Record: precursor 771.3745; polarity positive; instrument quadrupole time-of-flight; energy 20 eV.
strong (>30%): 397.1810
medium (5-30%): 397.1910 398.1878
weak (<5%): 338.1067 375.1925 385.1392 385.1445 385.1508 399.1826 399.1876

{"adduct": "[2M+Na]+", "formula": "C17H25F3N4O2"}
